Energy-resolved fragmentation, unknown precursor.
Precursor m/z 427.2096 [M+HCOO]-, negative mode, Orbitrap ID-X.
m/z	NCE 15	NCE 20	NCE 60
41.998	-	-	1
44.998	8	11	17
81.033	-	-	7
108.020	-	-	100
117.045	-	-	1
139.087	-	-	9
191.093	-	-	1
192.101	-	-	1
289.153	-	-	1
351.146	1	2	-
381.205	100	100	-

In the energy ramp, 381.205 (C20H25N6O2-) starts as the base peak and 108.020 (C4H2N3O-) ends as it.
fragments	381.205 C20H25N6O2-; 108.020 C4H2N3O-
formula	C20H26N6O2
smiles	O=C(Nc1cnn(Cc2ccncc2)c1)C1CCCN(C(=O)N2CCCC2)C1
